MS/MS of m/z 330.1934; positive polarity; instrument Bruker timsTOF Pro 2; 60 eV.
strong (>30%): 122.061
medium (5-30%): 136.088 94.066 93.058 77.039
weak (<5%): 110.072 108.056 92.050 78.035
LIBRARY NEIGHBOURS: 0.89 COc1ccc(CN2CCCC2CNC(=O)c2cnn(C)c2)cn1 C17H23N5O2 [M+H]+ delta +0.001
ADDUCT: [M+H]+
NEUTRAL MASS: 329.1852
FORMULA: C17H23N5O2
PRECURSOR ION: C17H24N5O2+
FRAGMENTS: 122.061 C7H8NO+, 94.066 C6H8N+, 93.058 C6H7N+
SMILES: C1CCn2c1nnc2C1CC(OC)CN1C(=O)c1c(C)ccn1C
